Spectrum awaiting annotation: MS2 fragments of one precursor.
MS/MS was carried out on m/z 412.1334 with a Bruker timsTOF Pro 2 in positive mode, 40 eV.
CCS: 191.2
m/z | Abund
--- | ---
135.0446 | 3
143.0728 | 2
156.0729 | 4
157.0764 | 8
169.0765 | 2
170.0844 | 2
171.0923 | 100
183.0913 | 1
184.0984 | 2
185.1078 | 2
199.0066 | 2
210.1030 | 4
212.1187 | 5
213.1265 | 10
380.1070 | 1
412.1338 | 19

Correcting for [M+H]+, the parent compound comes out at 412.1334 - 1.0073 = 411.1261 Da.
Note: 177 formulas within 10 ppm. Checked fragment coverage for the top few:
C20H19FN5O2P +0.2 ppm, 100%
C14H21N9O2S2 +0.4 ppm, 100%
C16H16F3N7O3 -1.3 ppm, 100%
C19H15F2N7O2 +1.4 ppm, 100%
C21H21N3O4S +2.1 ppm, 100%
Coverage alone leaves C21H21N3O4S and C14H21N9O2S2 tied. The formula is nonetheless C21H21N3O4S (+2.1 ppm, RDBE 13).
Fragment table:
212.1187 C13H14N3+, loss of C8H8O4S
210.1030 C13H12N3+, loss of C8H10O4S
171.0923 C11H11N2+, loss of C10H11NO4S
157.0764 C10H9N2+, loss of C11H13NO4S
Likely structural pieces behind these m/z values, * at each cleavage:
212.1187 *N1CCN(c2cncc3ccccc23)CC1
210.1030 *N1CCN(c2cncc3ccccc23)CC1
Formula C21H21N3O4S - structure COC(=O)c1cccc(S(=O)(=O)N2CCN(c3cncc4ccccc34)CC2)c1.
